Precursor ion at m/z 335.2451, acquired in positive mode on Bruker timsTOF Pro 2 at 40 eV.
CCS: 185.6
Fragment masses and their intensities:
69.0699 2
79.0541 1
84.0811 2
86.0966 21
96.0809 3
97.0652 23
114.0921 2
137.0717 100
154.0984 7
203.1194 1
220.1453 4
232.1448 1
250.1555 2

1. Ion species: [M+H]+
2. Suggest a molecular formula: C18H30N4O2
3. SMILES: CCCc1cc(C(=O)NCC2(N3CCCCC3)CCOCC2)[nH]n1
